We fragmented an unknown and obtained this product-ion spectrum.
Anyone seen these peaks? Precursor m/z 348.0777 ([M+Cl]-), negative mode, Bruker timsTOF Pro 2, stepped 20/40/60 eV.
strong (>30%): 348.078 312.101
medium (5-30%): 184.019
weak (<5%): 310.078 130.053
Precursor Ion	C15H20Cl2NO4-
Formula	C15H20ClNO4
Groups	amide; alcohol; methoxy; benzene ring; aryl chloride
Smiles	OCC1(CNC(=O)c2ccc(Cl)c(OC)c2)CCOCC1
